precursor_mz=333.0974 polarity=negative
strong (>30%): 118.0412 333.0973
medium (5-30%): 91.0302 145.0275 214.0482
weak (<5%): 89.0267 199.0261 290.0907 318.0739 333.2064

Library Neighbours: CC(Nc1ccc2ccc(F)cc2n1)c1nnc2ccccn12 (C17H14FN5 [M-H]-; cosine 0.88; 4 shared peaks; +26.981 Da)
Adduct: [M-H]-
Formula: C16H13F3N4O
Smiles: CC(NC(=O)c1ccc2nncn2c1)c1cccc(C(F)(F)F)c1
Instrument: Bruker timsTOF Pro 2
Collision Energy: stepped 20/40/60 eV
Ccs: 177.7
